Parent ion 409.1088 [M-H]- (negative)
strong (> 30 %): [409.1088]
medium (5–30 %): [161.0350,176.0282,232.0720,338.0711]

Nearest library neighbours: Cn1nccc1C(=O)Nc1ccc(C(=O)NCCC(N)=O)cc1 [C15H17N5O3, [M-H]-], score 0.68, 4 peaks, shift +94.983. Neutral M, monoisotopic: 410.1161. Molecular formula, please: C19H18N6O3S. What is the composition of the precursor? C19H17N6O3S-. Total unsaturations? 14. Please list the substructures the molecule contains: amide; benzene ring; pyridine; thiazole. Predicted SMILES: NC(=O)CCNC(=O)c1ccc(NC(=O)c2csc(Nc3ccccn3)n2)cc1. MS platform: Orbitrap ID-X. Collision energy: 20% (normalized).
